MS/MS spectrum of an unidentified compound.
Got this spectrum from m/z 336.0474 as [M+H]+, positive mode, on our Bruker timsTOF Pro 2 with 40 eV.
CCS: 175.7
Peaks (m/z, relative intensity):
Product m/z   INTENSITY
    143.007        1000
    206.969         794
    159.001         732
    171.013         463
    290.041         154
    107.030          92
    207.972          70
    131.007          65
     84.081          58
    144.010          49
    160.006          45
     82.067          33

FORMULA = C13H15ClFNO4S
SMILES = Cc1cc(S(=O)(=O)N2CCCCC2C(=O)O)c(Cl)cc1F
